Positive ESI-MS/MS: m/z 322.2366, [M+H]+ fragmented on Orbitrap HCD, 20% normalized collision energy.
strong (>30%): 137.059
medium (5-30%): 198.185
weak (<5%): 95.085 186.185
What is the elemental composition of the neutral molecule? C19H31NO3. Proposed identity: homodihydrocapsaicin. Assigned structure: COc1cc(CNC(=O)CCCCCCCC(C)C)ccc1O.
